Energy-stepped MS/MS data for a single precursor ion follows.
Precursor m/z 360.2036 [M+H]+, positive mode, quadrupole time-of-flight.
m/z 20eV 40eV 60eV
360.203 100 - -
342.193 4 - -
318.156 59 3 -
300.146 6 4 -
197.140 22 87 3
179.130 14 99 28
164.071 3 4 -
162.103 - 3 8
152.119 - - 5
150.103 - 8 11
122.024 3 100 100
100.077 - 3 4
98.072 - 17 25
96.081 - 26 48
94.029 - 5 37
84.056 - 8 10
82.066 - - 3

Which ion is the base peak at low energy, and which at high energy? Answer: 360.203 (C18H26N5O3+) and 122.024 (C6H4NO2+), respectively.
Question: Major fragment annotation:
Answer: 318.156 C15H20N5O3+; 197.140 C9H17N4O+; 179.130 C9H15N4+; 150.103 C8H12N3+; 122.024 C6H4NO2+; 98.072 C4H8N3+; 96.081 C6H10N+; 94.029 C5H4NO+
Question: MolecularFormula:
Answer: C18H25N5O3
Question: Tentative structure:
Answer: CC(C)Oc1ccc(C(=O)N2CCCC(O)(Cc3nncn3C)C2)cn1
